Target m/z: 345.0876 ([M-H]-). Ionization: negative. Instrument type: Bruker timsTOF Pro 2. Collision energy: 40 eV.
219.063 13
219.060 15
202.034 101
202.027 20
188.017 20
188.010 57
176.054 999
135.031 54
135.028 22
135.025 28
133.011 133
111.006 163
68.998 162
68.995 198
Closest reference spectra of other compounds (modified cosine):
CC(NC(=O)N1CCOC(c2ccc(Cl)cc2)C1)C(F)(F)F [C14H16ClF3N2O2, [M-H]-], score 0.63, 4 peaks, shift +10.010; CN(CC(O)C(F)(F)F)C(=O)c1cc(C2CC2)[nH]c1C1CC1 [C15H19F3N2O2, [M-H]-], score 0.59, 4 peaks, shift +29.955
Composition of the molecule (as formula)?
C15H17F3N2O2S
Proposed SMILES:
CC(NC(=O)NCCC(O)C(F)(F)F)c1csc2ccccc12
